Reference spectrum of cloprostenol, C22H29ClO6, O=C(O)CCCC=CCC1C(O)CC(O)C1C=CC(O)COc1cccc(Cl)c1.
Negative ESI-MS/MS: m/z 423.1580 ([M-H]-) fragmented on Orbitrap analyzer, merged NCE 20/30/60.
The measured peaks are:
| m/z | rel. int. | ion |
|---|---|---|
| 126.9952 | 100 | C6H4ClO- |
| 189.1281 | 6 | C13H17O- |
| 215.1435 | 5 | C15H19O- |
| 219.1027 | 2 | C13H15O3- |
| 233.1175 | 8 | C14H17O3- |
| 235.1330 | 2 | C14H19O3- |
| 251.1280 | 4 | C14H19O4- |
| 259.1328 | 9 | C16H19O3- |
| 295.1540 | 12 | C16H23O5- |
| 379.1296 | 5 | C20H24ClO5- |
| 423.1565 | 37 | C22H28ClO6- |
